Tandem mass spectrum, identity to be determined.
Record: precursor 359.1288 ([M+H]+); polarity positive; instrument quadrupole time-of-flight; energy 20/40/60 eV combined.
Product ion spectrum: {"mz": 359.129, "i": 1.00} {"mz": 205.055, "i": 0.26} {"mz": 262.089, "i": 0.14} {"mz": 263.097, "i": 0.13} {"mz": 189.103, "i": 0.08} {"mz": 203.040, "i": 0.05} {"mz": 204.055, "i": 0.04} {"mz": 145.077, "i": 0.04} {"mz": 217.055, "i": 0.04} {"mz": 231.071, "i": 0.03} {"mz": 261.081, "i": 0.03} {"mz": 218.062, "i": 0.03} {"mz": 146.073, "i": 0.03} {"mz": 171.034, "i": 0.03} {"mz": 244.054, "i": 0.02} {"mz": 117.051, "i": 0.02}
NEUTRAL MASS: 358.1212
FRAGMENTS: 263.097 C12H15N4OS+, 205.055 C9H9N4S+, 203.040 C9H7N4S+
FORMULA: C16H18N6O2S
SMILES: Cc1nc(CSc2nnc(N3CCOCC3)n2-c2ccccc2)no1
